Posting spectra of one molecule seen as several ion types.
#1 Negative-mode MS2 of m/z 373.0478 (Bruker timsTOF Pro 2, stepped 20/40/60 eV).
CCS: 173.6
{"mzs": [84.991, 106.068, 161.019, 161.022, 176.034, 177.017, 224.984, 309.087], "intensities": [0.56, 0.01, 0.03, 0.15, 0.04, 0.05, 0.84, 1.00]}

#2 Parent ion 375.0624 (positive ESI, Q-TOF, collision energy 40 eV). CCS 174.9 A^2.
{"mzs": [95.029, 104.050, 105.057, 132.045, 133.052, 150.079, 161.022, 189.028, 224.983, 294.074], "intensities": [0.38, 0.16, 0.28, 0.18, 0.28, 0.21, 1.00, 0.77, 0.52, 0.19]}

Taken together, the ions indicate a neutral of 374.0551 from 373.0478 as [M-H]-; 374.0551 from 375.0624 as [M+H]+.
formula	C15H13F3N2O4S
fragments	from the [M+H]+ precursor, 224.983 C7H4F3O3S+; 161.022 C7H4F3O+; 150.079 C8H10N2O+; 133.052 C8H7NO+; 105.057 C7H7N+
smiles	CN(c1ccccc1C(N)=O)S(=O)(=O)c1ccc(OC(F)(F)F)cc1
name	2-[N-methyl-4-(trifluoromethoxy)benzenesulfonamido]benzamide
